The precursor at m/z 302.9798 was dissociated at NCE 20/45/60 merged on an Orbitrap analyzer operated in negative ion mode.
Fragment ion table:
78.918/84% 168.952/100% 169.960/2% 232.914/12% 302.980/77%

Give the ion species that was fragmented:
[M-H]-
Formula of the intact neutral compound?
C10H13BrN2O2S
Report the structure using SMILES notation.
O=S(=O)(Nc1ccc(Br)cc1)N1CCCC1
